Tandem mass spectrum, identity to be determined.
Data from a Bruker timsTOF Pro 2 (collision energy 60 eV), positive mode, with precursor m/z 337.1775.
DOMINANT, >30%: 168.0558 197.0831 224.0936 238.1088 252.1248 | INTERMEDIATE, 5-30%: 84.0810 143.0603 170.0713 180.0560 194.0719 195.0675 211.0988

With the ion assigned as [M+H]+, the free molecule has mass 337.1775 - 1.0073 = 336.1702.
41 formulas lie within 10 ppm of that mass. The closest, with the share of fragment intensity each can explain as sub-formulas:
C18H20N6O +1.1 ppm, 100%
C14H25FN2O6 +1.7 ppm, 87%
C10H24N8O3S +3.0 ppm, 88%
C18H25FN2OS +9.1 ppm, 84%
In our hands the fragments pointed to C18H20N6O: +1.1 ppm, RDBE 12.
Sub-formulas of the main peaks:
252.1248 C14H14N5+, loss of C4H7NO
238.1088 C13H12N5+, loss of C5H9NO
224.0936 C12H10N5+, loss of C6H11NO
197.0831 C11H9N4+, loss of C7H12N2O
195.0675 C11H7N4+, loss of C7H14N2O
180.0560 C11H6N3+, loss of C7H15N3O
84.0810 C5H10N+, loss of C13H11N5O
Putative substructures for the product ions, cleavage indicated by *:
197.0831 *c1ncnc2c1cnn2-c1ccccc1
195.0675 *c1ncnc2c1cnn2-c1ccccc1
Structure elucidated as CC(=O)N1CCCN(c2ncnc3c2cnn3-c2ccccc2)CC1; its formula is C18H20N6O.
